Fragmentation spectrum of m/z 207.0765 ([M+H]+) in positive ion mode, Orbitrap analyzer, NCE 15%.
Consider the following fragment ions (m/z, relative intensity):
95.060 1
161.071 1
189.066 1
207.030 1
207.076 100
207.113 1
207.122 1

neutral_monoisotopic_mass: 206.0691
Candidate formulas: C10H10N2O3 (+0.4 ppm), C8H12F2N2S (+1.4 ppm), C5H11ClN6O (+4.5 ppm)
Composition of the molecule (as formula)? C10H10N2O3
Which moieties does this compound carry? carboxylic acid
SMILES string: CC1(C(=O)O)CC(=O)N=C2C=CC=CN21
